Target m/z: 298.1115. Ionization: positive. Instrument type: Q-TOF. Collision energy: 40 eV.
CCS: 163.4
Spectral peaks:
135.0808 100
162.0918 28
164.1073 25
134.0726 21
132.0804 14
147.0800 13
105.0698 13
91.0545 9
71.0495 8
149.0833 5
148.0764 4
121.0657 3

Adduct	[M+H]+
Neutral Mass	297.1035
Precursor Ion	C14H20NO4S+
Fragments	164.1073 C10H14NO+, 162.0918 C10H12NO+, 135.0808 C9H11O+
Diagnostic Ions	121.0657 = methoxybenzyl; 91.0545 = benzyl/tropylium
Formula	C14H19NO4S
Rdbe	6
Groups	methoxy; sulfonamide; benzene ring
Smiles	S(=O)(=O)(C1CCOC1)N1CCc2ccc(OC)cc2C1
Name	7-methoxy-2-(oxolane-3-sulfonyl)-1,2,3,4-tetrahydroisoquinoline
